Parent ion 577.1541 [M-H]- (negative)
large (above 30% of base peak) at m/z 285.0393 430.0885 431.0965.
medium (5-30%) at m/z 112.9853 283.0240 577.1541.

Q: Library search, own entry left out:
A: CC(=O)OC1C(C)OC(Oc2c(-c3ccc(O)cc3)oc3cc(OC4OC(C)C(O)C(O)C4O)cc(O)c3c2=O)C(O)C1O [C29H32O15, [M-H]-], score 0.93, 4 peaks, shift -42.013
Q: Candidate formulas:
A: C19H34Cl2F5N4O4P (-0.2 ppm), C26H29Cl2FN6O4 (+0.4 ppm), C21H30F3N8O2PS2 (-1.6 ppm), C27H30O14 (-3.8 ppm), C20H32ClN8O6PS (+3.8 ppm); 399 CHNOPSFCl formulas within 5 ppm
Q: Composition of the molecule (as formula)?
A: C27H30O14
Q: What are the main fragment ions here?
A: 431.0965 C21H19O10-; 430.0885 C21H18O10-; 285.0393 C15H9O6-; 283.0240 C15H7O6-
Q: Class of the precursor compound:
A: Flavonoid glycosides
Q: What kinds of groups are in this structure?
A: phenol, alcohol, glycoside, benzene ring
Q: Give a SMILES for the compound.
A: CC1OC(Oc2cc(O)c3c(=O)c(OC4OC(C)C(O)C(O)C4O)c(-c4ccc(O)cc4)oc3c2)C(O)C(O)C1O
Q: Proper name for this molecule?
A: Kaempferitrin
Q: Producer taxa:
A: Arabidopsis thaliana, Chenopodiastrum murale, Justicia spicigera, Humulus lupulus, among others
Q: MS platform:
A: Orbitrap ID-X
Q: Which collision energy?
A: 30% (normalized)
